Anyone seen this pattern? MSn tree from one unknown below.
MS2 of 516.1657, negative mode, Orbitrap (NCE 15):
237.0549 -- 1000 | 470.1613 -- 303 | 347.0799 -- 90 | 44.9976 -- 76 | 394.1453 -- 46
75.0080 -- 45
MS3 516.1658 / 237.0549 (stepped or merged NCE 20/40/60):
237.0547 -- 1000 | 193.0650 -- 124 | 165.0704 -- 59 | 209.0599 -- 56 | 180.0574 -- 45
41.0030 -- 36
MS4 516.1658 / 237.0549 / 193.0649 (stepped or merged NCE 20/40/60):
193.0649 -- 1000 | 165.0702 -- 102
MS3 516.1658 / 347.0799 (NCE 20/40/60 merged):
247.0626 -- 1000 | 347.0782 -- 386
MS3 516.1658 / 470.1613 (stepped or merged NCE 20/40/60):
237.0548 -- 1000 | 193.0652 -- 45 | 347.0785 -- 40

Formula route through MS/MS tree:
C29H26NO8-, minus C14H17NO5 gives C15H9O3-, minus CO2 gives C14H9O-
C29H26NO8-, minus C9H13O3 gives C20H13NO5-
C29H26NO8-, minus CH2O2 gives C28H24NO6-
{"adduct": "[M+HCOO]-", "formula": "C28H25NO6", "class": "Phenylpropanoids and polyketides / Neoflavonoids", "smiles": "COC(=O)C(Cc1ccccc1)NC(=O)C(C)Oc1ccc2c(-c3ccccc3)cc(=O)oc2c1", "name": "EiM07-19709"}
